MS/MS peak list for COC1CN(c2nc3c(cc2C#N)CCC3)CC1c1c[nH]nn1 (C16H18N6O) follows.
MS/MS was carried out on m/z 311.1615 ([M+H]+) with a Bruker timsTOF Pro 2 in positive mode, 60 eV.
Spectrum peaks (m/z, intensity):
[116.050,100] | [222.103,95] | [80.049,76] | [143.060,68] | [182.072,66] | [184.087,65] | [223.107,60] | [208.091,51]
Collision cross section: 172.8
